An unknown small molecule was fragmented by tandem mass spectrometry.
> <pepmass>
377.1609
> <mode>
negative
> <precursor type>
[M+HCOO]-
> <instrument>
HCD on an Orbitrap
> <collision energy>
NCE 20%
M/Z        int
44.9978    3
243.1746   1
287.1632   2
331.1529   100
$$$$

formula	C19H24O5
smiles	C=C1CC23CC1CCC2C12CCC(O)C(C)(C(=O)O1)C2C3C(=O)O
name	Gibberellin A4
reported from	Pisum sativum, Pinus sylvestris, Pinus attenuata, Gibberella fujikuroi, among others
